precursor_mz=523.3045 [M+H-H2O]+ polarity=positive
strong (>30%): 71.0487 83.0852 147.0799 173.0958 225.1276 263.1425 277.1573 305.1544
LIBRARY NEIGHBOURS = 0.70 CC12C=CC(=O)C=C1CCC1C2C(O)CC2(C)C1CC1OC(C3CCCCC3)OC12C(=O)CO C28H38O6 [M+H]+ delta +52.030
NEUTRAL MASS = 540.3087
CANDIDATE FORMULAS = C18H38F6N10O2 (-1.0 ppm), C32H44O7 (-1.7 ppm), C25H44N6O5S (-3.0 ppm); 100 CHNOPSFCl formulas within 5 ppm
FORMULA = C32H44O7
PRECURSOR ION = C32H43O6+
FRAGMENTS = 305.1544 C21H21O2+; 277.1573 C20H21O+; 263.1425 C19H19O+; 225.1276 C16H17O+; 173.0958 C12H13O+; 147.0799 C10H11O+; 83.0852 C6H11+; 71.0487 C4H7O+
GROUPS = ester, ketone, alcohol, steroid-type tetracycle
SMILES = CC(C)C(=O)OCC(=O)C12OC(C3CCCCC3)OC1CC1C3CCC4=CC(=O)C=CC4(C)C3C(O)CC12C
NAME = Ciclesonide
INSTRUMENT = Orbitrap ID-X
COLLISION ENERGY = NCE 30%
